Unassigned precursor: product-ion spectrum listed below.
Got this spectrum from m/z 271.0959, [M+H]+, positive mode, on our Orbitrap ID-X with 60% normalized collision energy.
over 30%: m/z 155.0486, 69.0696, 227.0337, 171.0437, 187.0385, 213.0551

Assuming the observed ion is [M+H]+, M is 271.0959 - 1.0073 = 270.0886 Da.
15 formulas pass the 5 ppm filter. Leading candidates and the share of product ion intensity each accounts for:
C8H18N2O6S +0.2 ppm, 86%
C10H15N4O3P +1.7 ppm, 82%
C16H14O4 -2.2 ppm, 100%
C7H16FN4O4P -2.6 ppm, 100%
C8H16ClFN4O3 -3.2 ppm, 100%
Tie-break: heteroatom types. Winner C16H14O4 (-2.2 ppm, RDBE 10); runner-up C7H16FN4O4P needs more element kinds.
Annotated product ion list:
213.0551 C13H9O3+, loss of C3H6O
187.0385 C11H7O3+, loss of C5H8O
171.0437 C11H7O2+, loss of C5H8O2
155.0486 C11H7O+, loss of C5H8O3
69.0696 C5H9+, loss of C11H6O4; prenyl cation
Record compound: Alloimperatorin [C16H14O4] CC(C)=CCc1c2ccoc2c(O)c2oc(=O)ccc12
So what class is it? Coumarins and derivatives
